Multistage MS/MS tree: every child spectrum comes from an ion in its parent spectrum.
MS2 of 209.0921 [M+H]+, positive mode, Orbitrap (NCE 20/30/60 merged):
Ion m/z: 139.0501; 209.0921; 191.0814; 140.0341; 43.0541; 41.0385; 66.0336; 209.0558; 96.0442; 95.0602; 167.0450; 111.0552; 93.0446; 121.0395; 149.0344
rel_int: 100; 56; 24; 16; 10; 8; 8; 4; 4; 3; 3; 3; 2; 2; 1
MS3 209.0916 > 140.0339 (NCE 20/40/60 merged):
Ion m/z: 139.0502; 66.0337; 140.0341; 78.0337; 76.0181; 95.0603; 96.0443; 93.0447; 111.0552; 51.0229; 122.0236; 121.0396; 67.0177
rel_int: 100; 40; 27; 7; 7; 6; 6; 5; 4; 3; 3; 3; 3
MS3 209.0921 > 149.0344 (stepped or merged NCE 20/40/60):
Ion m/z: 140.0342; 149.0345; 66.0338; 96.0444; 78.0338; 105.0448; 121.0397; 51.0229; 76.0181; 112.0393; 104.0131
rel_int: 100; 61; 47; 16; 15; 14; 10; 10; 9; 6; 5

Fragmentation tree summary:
C10H13N2O3+ -(C3H8O)-> C7H5N2O2+
{"formula": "C10H12N2O3", "smiles": "CC(C)C(=O)Nc1cc(C(=O)O)ccn1", "name": "2-isobutyramidoisonicotinic acid"}
